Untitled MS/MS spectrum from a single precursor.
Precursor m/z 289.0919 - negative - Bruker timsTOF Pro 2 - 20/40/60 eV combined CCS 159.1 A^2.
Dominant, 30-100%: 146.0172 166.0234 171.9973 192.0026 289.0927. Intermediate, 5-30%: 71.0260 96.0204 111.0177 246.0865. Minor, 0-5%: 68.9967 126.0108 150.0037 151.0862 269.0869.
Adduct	[M-H]-
Formula	C11H13F3N4O2
Smiles	CC1(NC(=O)NCc2nc(C(F)(F)F)no2)CC=CC1
